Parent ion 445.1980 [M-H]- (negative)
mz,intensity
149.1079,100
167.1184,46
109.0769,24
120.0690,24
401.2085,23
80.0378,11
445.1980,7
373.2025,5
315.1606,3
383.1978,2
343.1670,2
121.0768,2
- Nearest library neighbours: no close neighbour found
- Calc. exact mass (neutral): 446.2066
- Chemical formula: C24H26N6O3
- Can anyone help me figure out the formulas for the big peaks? 167.1184 C9H15N2O-; 149.1079 C9H13N2-; 109.0769 C6H9N2-
- What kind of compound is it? Benzenoids > Benzene and substituted derivatives > Biphenyls and derivatives
- Functional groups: carboxylic acid, alcohol, benzene ring, imidazole
- Name: Olmesartan
- Canonical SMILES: [nH]1nnc(-c2ccccc2-c2ccc(Cn3c(CCC)nc(C(C)(C)O)c3C(=O)O)cc2)n1
- Instrument: Orbitrap ID-X, MSn scans merged into one pseudo-MS2
- Which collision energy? merged NCE 20/30/40/60
